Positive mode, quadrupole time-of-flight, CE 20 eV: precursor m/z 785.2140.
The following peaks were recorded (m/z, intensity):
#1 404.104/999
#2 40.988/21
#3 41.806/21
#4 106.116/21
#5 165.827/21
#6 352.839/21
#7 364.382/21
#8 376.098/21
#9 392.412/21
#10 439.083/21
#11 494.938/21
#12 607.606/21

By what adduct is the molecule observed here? [2M+Na]+
Molecular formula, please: C17H21Cl2N5O
